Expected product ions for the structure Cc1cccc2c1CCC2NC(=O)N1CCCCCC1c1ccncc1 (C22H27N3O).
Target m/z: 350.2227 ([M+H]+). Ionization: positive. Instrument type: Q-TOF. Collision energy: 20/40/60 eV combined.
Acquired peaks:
> 30 % | 131.086 [C10H11+], 175.124 [C11H15N2+], 220.146 [C12H18N3O+], 350.223 [C22H28N3O+]
5–30 % | 91.055 [C7H7+], 116.063 [C9H8+]
≤ 5 % | 80.050 [C5H6N+], 115.055 [C9H7+], 129.071 [C10H9+], 203.119 [C12H15N2O+], 219.137 [C12H17N3O+]
Ion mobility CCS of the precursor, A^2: 194.8
